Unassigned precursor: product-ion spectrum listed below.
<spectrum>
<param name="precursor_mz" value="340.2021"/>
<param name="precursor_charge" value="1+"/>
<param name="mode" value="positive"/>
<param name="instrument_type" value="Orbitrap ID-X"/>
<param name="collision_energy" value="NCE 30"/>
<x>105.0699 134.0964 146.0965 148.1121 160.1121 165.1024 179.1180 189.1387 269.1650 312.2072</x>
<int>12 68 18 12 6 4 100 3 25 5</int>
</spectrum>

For [M+H]+ the neutral molecule weighs 340.2021 - 1.0073 = 339.1948.
Of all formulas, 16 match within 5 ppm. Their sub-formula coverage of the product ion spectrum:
C20H25N3O2 +0.4 ppm, 100%
C13H25N9S -1.6 ppm, 47%
C17H26FN3O3 -2.9 ppm, 88%
C15H26ClN7 +3.0 ppm, 57%
C13H22FN9O +5.0 ppm, 98%
Rather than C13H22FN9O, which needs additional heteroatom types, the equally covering C20H25N3O2 is selected (+0.4 ppm, RDBE 10).
Reading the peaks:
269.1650 C17H21N2O+, loss of C3H5NO
179.1180 C10H15N2O+, loss of C10H11NO
146.0965 C10H12N+, loss of C10H14N2O2
134.0964 C9H12N+, loss of C11H14N2O2
105.0699 C8H9+, loss of C12H17N3O2
Observed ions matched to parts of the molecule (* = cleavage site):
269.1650 *CN(Cc1noc2c1CCCC2)C(*)Cc1ccccc1
179.1180 *CCN(*)Cc1noc2c1CCCC2
105.0699 *C(*)Cc1ccccc1
Pretty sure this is c1cccc(CC2C(=O)NCCCN2Cc2noc3c2CCCC3)c1 - formula checks out as C20H25N3O2.
